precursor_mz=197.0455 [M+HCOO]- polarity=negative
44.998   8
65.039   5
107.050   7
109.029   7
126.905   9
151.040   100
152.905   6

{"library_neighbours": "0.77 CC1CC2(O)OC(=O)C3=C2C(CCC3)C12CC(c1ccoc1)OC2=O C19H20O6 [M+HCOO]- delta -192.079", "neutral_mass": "152.0473", "formula": "C8H8O3", "fragments": "151.040 C8H7O3-, 109.029 C6H5O2-, 107.050 C7H7O-, 65.039 C5H5-", "neutral_losses": "CH2O2 (formic acid from the adduct) to 151.040", "groups": "ketone, phenol, benzene ring", "smiles": "c1(C(C)=O)cc(O)cc(O)c1", "name": "3',5'-Dihydroxyacetophenone", "instrument": "Orbitrap ID-X", "collision_energy": "NCE 30"}
